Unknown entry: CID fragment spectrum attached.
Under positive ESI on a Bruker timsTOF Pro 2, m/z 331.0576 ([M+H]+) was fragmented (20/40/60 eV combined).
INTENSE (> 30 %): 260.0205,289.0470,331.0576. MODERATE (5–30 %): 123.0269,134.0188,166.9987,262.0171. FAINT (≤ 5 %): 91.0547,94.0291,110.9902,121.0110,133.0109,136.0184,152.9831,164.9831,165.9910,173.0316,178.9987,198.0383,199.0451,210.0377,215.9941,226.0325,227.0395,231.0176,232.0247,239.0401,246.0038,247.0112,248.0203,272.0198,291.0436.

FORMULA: C16H14N2O2S2
RDBE: 11
GROUPS: amide; furan; thiophene; thiazole
SMILES: CC(=O)N1CCc2sc(-c3csc(-c4ccco4)n3)cc2C1
